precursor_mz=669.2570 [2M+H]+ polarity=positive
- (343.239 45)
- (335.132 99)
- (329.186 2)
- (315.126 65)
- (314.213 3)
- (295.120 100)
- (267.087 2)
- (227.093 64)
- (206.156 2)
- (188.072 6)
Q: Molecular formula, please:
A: C16H16F2N4O2
Q: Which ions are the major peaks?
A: 227.093 C12H11N4O+
Q: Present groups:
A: amide; benzene ring; pyrazole
Q: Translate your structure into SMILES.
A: Cc1[nH]nc(C(F)F)c1NC(=O)c1cccc(NC(=O)C2CC2)c1
Q: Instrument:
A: Bruker timsTOF Pro 2
Q: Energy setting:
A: 20/40/60 eV combined
Q: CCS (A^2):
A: 260.2
